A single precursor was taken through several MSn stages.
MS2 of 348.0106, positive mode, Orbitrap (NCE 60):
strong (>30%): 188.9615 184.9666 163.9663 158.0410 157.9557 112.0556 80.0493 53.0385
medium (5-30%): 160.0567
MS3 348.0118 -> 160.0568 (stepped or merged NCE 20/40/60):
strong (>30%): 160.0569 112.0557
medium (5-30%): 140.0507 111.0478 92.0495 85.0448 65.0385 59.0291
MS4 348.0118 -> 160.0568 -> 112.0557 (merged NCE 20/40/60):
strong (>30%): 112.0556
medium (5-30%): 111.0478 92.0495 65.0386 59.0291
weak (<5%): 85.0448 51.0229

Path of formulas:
C13H10Cl2F2N3O2+ -(C6H2Cl2N2O)-> C7H8F2NO+ -(CHFO)-> C6H7FN+
adduct	[M+H]+
formula	C13H9Cl2F2N3O2
smiles	O=C(Nc1ncc(Cl)cc1Cl)c1oc(C2CC2)nc1C(F)F
